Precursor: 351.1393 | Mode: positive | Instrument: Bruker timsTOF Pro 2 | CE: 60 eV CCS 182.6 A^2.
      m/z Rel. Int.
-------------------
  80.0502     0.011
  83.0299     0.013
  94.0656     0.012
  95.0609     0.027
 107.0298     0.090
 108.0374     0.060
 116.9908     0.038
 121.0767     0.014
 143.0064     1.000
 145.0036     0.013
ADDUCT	[M+H]+
CANDIDATE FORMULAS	C17H22F4OS (-2.1 ppm), C17H20ClFN4O (+3.0 ppm), C14H24ClFN4OS (-6.6 ppm), C14H26ClF3O2S (+7.5 ppm); 81 CHNOPSFCl formulas within 10 ppm
FORMULA	C17H20ClFN4O
SMILES	CNC(=O)C1CN(Cc2ccc(Cl)cc2F)CC1c1cnn(C)c1
NAME	(3R,4S)-1-[(4-chloro-2-fluorophenyl)methyl]-N-methyl-4-(1-methyl-1H-pyrazol-4-yl)pyrrolidine-3-carboxamide
